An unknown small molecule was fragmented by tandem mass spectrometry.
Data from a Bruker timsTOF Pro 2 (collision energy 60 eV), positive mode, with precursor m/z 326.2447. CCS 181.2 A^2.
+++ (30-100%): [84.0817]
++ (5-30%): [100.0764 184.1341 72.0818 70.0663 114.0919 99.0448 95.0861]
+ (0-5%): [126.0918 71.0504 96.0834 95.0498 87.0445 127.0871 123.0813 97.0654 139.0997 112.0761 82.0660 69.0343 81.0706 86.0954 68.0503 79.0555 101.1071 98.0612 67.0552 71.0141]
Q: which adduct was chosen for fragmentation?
[M+H]+
Monoisotopic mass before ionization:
325.2365
Parent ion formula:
C17H32N3O3+
Peak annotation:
184.1341 C10H18NO2+, 100.0764 C5H10NO+, 84.0817 C5H10N+, 72.0818 C4H10N+, 70.0663 C4H8N+
What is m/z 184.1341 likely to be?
C10H18NO2+
The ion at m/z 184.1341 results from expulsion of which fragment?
C7H14N2O
Diagnostic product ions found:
100.0764 = methylene-morpholinium
Candidate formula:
C17H31N3O3
Determine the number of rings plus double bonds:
4
Can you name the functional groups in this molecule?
amide; tertiary amine; piperazine; morpholine
Connectivity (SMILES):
O1C(C)CN(CCC(=O)N2CCN(C)CC2)CC12CCCOC2
